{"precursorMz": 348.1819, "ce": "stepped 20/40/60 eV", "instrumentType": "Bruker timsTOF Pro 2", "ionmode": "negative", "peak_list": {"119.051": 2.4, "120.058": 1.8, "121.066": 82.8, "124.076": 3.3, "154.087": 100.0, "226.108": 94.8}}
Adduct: [M-H]-
Candidate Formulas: C19H27NO5 (+0.7 ppm), C14H28ClN5O3 (+3.2 ppm), C19H28ClN3O (-8.3 ppm), C13H25F2N7S (+9.0 ppm); 31 CHNOPSFCl formulas within 10 ppm
Formula: C19H27NO5
Rdbe: 7
Smiles: C(CC(=O)N(CCC(=O)O)C1CCOCC1)Oc1cccc(C)c1C
